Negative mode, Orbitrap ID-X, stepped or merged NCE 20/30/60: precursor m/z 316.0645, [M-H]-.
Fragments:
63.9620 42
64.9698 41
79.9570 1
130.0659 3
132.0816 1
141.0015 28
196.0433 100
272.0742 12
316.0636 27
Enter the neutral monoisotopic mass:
317.0722
Formula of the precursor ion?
C16H14NO4S-
Fragment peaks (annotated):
196.0433 C9H10NO2S-, 64.9698 HO2S-, 63.9620 O2S-
Fragment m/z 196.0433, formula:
C9H10NO2S-
Which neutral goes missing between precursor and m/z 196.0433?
C7H4O2
Anyone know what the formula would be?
C16H15NO4S
Equivalents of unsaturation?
10
Which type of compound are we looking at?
Organoheterocyclic compounds / Tetrahydroisoquinolines
What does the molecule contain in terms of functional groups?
carboxylic acid; sulfonamide; benzene ring
Connectivity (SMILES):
O=C(O)c1cccc(S(=O)(=O)N2CCc3ccccc3C2)c1
